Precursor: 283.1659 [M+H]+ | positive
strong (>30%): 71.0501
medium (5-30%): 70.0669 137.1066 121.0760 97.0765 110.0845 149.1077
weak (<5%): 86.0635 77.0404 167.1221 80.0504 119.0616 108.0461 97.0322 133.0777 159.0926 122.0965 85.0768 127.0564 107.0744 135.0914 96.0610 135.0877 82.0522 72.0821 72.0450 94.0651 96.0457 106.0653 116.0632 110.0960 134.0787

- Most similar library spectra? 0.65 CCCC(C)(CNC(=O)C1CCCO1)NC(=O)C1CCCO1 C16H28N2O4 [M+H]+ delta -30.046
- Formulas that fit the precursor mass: C14H22N2O4 (+2.4 ppm), C8H23N6O3P (+6.0 ppm), C14H25ClF2O (+8.6 ppm); 18 CHNOPSFCl formulas within 10 ppm
- What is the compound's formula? C14H22N2O4
- State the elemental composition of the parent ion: C14H23N2O4+
- Annotate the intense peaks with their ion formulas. 137.1066 C8H13N2+, 121.0760 C7H9N2+, 97.0765 C5H9N2+, 71.0501 C4H7O+, 70.0669 C4H8N+
- Structure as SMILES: O=C(NCC1(NC(=O)C2CCCO2)CC1)C1CCCO1
- Instrument: Bruker timsTOF Pro 2
- CE: 60 eV
- CCS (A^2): 166.3
